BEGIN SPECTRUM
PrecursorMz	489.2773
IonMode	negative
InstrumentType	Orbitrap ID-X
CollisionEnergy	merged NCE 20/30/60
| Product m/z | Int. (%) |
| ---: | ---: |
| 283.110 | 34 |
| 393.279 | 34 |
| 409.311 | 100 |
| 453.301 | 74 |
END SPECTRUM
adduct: [M+Cl]-
formula: C29H42O4
class: Steroids and steroid derivatives
groups: carboxylic acid; ketone; steroid-type tetracycle
smiles: C=C(CCC(C)C1CCC2C3=C(C(=O)CC21C)C1(C)CCC(=O)C(C)C1CC3)C(C)C(=O)O
name: Antcin A
reported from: Taiwanofungus camphoratus
